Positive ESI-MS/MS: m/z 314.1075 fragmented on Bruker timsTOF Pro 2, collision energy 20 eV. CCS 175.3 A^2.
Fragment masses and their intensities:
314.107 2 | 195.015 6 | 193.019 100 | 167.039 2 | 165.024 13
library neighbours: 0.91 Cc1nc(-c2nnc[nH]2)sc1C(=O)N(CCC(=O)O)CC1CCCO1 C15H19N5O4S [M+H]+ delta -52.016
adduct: [M+H]+
formula: C15H15N5OS
precursor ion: C15H16N5OS+
fragments: 193.019 C7H5N4OS+; 165.024 C6H5N4S+
smiles: [nH]1cnc2ncnc(SCC(=O)Nc3cccc(CC)c3)c12
